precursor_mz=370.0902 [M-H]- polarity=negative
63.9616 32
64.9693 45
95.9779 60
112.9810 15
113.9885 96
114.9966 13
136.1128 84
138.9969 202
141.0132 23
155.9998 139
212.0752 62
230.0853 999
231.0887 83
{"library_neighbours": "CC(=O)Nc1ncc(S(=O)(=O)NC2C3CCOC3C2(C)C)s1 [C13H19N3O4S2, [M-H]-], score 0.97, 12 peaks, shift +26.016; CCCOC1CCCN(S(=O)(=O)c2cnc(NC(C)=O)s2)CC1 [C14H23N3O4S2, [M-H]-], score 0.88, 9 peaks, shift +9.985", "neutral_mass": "371.0973", "formula": "C15H21N3O4S2", "fragments": "230.0853 C10H16NO3S-, 212.0752 C10H14NO2S-, 138.9969 C5H3N2OS-, 136.1128 C9H14N-, 64.9693 HO2S-", "smiles": "O=C(C)Nc1ncc(S(=O)(=O)NC2C3CCOC3C23CCCC3)s1", "name": "N-[5-({4-oxaspiro[bicyclo[3.2.0]heptane-6,1'-cyclopentan]-7-yl}sulfamoyl)-1,3-thiazol-2-yl]acetamide", "instrument": "Bruker timsTOF Pro 2", "collision_energy": "40 eV", "ccs": "181.4"}
